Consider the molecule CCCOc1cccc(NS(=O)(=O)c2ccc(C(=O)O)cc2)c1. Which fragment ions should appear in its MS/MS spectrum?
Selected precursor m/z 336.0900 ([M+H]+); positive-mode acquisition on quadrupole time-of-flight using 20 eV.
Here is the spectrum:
108.0450 129 C6H6NO+
109.0527 999 C6H7NO+
124.0401 88
150.0915 192 C9H12NO+
151.0996 221 C9H13NO+
294.0429 770 C13H12NO5S+
296.0431 24
336.0902 551 C16H18NO5S+
